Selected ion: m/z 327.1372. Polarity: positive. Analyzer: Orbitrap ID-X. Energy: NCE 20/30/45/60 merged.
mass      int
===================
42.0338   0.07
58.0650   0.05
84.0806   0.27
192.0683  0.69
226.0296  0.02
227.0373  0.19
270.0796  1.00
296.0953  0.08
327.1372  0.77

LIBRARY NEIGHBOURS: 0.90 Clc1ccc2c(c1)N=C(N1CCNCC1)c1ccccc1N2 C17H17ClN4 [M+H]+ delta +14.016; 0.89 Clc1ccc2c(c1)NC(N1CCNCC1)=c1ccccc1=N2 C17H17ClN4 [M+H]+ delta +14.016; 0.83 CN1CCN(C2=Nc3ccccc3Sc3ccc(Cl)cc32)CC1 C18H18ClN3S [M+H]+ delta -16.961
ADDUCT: [M+H]+
CANDIDATE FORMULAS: C18H19ClN4 (+0.3 ppm), C15H22N2O4S (-0.3 ppm), C14H24ClFO5 (+0.9 ppm), C15H20ClFN4O (-3.2 ppm), C17H23ClO4 (+4.4 ppm); 25 CHNOPSFCl formulas within 5 ppm
FORMULA: C18H19ClN4
FRAGMENTS: 270.0796 C15H13ClN3+, 192.0683 C13H8N2+, 84.0806 C5H10N+
CLASS: Benzodiazepines / Dibenzodiazepines
SMILES: CN1CCN(C2=Nc3cc(Cl)ccc3Nc3ccccc32)CC1
NAME: clozapine
